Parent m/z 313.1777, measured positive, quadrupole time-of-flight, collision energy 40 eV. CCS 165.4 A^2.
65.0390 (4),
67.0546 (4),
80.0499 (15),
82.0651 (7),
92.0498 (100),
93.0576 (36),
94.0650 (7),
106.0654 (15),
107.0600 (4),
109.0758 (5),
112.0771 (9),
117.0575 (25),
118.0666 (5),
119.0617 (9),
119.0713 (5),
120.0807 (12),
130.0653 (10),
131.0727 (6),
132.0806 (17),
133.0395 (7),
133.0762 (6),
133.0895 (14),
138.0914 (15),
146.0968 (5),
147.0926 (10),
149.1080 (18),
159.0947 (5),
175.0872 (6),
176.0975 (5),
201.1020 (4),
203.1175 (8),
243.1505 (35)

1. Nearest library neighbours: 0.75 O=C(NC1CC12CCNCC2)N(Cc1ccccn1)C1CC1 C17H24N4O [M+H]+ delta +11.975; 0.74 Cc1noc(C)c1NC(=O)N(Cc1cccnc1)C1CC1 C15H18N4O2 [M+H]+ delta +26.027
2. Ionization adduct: [M+H]+
3. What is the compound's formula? C16H20N6O
4. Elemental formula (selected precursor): C16H21N6O+
5. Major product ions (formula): 243.1505 C15H19N2O+; 149.1080 C9H13N2+; 132.0806 C9H10N+; 117.0575 C8H7N+; 106.0654 C7H8N+; 93.0576 C6H7N+; 92.0498 C6H6N+; 80.0499 C5H6N+
6. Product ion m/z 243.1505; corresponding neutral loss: CH2N4
7. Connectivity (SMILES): O=C(C1CCc2nnnn2CC1)N(Cc1ccncc1)C1CC1
